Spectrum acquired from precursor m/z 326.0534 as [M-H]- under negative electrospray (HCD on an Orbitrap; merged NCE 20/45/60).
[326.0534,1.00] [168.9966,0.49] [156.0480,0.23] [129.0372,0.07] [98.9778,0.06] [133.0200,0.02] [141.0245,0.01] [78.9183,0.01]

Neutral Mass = 327.0608
Candidate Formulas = C14H15ClFN3OS (-0.5 ppm), C8H14ClF4N3O4 (-0.7 ppm), C7H6F5N9O (-2.7 ppm), C17H8F3N3O (-3.9 ppm), C15H16ClFNO2P (+4.8 ppm); 41 CHNOPSFCl formulas within 5 ppm
Formula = C14H15ClFN3OS
Smiles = N(c1ccc(F)c(Cl)c1)c1nc(N)c(C(=O)C(C)(C)C)s1
